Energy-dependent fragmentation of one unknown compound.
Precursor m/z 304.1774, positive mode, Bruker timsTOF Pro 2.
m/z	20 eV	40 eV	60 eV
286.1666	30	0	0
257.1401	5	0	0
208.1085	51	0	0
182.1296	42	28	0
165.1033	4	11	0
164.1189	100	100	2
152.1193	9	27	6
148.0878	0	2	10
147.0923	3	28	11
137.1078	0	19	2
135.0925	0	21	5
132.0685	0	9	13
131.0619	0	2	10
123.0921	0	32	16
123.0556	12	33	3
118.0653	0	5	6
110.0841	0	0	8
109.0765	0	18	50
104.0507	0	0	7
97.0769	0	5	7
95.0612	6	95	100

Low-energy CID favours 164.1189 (C9H14N3+), whereas high-energy CID favours 95.0612 (C5H7N2+).
adduct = [M+H]+
fragments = 286.1666 C15H20N5O+, 208.1085 C10H14N3O2+, 182.1296 C9H16N3O+, 165.1033 C9H13N2O+, 164.1189 C9H14N3+, 152.1193 C8H14N3+, 148.0878 C8H10N3+, 147.0923 C9H11N2+
formula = C15H21N5O2
smiles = Cc1cc(CC(=O)NC2CCOC2c2cnn(C)c2C)n[nH]1
